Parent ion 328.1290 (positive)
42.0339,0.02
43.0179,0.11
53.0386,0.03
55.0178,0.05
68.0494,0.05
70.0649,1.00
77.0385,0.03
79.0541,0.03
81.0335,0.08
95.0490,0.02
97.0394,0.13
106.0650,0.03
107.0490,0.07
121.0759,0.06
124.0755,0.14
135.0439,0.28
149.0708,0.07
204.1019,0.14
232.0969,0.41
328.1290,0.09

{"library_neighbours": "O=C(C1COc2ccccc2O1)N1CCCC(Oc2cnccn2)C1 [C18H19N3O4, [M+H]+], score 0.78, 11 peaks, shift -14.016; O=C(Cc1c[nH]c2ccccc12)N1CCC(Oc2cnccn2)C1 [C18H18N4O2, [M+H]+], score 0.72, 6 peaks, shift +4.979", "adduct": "[M+H]+", "neutral_mass": "327.1219", "candidate_formulas": "C17H17N3O4 (-0.6 ppm), C12H20F3N3O2S (-3.4 ppm), C12H26ClN3OS2 (+3.5 ppm), C17H20ClF2NO (+4.8 ppm); 26 CHNOPSFCl formulas within 5 ppm", "formula": "C17H17N3O4", "fragments": "232.0969 C13H14NO3+, 204.1019 C12H14NO2+, 135.0439 C8H7O2+, 124.0755 C7H10NO+, 70.0649 C4H8N+", "diagnostic_ions": "70.0649 = pyrrolinium (proline/pyrrolidine immonium)", "groups": "amide, benzene ring, pyrrolidine", "smiles": "O=C(C1COc2ccccc2O1)N1CCC(Oc2cccnn2)C1", "instrument": "Orbitrap ID-X, MSn scans merged into one pseudo-MS2", "collision_energy": "stepped or merged NCE 20/30/40/60"}
